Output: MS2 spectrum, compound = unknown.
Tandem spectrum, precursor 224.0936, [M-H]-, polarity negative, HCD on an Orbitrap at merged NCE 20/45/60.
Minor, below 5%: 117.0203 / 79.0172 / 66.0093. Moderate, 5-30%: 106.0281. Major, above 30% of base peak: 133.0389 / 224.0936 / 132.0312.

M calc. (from [M-H]-): 224.0936 + 1.0073 = 225.1009 Da
A 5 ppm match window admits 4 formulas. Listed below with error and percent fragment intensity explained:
C8H16FNO5 -1.7 ppm, 0%
C12H11N5 -2.5 ppm, 100%
C11H15NO4 +3.4 ppm, 0%
In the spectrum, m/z 132.0312 is attributed to C5H2N5- from C12H11N5, which C11H15NO4 cannot reproduce.
Consensus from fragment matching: C12H11N5 (-2.5 ppm error, RDBE 10).
Taking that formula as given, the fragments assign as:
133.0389 C5H3N5-, loss of C7H7
132.0312 C5H2N5-, loss of toluene (C7H8)
117.0203 C5HN4-, loss of C7H9N
Structural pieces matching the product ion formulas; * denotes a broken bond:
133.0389 *Nc1ncnc2nc[nH]c12
132.0312 *Nc1ncnc2nc[nH]c12
117.0203 *c1ncnc2nc[nH]c12
Verdict: 6-Benzylaminopurine, formula C12H11N5, SMILES c1ccc(CNc2ncnc3nc[nH]c23)cc1.
